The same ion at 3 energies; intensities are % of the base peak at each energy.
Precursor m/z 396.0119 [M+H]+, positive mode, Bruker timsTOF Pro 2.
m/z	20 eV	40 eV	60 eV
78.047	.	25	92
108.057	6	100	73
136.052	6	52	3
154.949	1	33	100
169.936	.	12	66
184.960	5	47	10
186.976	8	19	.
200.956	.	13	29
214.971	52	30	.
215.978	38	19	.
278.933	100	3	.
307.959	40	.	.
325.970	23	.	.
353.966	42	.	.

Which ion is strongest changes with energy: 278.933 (C8H8BrO4S+) at the low end, 154.949 (C6H4Br+) at the high end.
fragments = 353.966 C10H13BrNO6S+; 325.970 C9H13BrNO5S+; 307.959 C9H11BrNO4S+; 278.933 C8H8BrO4S+; 215.978 C8H9BrO2+; 214.971 C8H8BrO2+; 200.956 C7H6BrO2+; 186.976 C7H8BrO+
formula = C13H18BrNO6S
smiles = COc1cc(S(=O)(=O)N(CC(=O)O)C(C)C)c(OC)cc1Br
name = 2-[N-(propan-2-yl)-4-bromo-2,5-dimethoxybenzenesulfonamido]acetic acid
